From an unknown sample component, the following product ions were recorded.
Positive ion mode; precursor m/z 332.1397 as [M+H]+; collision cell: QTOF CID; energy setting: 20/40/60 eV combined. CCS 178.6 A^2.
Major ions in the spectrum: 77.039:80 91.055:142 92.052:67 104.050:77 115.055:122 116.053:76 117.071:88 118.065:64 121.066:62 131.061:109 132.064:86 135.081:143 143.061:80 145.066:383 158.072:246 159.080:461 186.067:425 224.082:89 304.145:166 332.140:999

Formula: C20H17N3O2
Smiles: c1ccc(-n2ccc(NCc3cc(=O)oc4cc(C)ccc34)n2)cc1
